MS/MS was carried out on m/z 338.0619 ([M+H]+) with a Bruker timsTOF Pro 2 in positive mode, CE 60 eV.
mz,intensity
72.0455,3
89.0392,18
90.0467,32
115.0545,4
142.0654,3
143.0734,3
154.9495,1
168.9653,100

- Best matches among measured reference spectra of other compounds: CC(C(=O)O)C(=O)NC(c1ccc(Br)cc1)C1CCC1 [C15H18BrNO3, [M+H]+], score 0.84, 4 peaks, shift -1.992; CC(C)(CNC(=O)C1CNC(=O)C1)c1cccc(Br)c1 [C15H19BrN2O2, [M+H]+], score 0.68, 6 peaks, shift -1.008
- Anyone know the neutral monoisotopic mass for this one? 337.0538
- Which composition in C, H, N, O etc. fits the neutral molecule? C13H16BrN5O
- Write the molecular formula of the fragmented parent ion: C13H17BrN5O+
- double_bond_equivalents: 8
- Which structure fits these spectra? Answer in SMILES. CN(C)C(=O)NCc1cn(Cc2ccc(Br)cc2)nn1
